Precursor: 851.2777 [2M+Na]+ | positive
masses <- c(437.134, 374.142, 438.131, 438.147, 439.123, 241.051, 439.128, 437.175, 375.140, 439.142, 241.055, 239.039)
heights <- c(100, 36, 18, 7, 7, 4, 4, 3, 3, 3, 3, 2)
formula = C22H26N2O2S2
smiles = CCN(CCNC(=O)c1sc2ccccc2c1CS(C)=O)c1ccccc1C
instrument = Bruker timsTOF Pro 2
collision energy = 40 eV
ccs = 286.2
